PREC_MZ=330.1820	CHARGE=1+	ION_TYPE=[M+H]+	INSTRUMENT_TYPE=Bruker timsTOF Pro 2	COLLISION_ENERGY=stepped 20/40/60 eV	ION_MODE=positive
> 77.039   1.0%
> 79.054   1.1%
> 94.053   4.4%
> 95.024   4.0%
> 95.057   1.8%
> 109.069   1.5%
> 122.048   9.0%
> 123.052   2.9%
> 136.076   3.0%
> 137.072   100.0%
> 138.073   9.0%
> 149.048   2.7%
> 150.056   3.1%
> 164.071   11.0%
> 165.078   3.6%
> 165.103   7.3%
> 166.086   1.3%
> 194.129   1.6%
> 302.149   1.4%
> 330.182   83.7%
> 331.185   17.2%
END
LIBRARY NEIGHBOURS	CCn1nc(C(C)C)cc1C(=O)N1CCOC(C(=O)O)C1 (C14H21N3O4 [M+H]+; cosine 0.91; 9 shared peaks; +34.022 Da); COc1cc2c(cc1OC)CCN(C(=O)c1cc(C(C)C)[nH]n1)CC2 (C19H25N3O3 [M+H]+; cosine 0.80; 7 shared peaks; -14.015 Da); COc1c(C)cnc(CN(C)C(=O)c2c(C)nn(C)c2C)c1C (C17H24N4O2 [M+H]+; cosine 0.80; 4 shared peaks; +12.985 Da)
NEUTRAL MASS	329.1739
FORMULA	C18H23N3O3
SMILES	CCn1nc(C(C)C)cc1C(=O)N1CCOc2ccc(OC)cc21
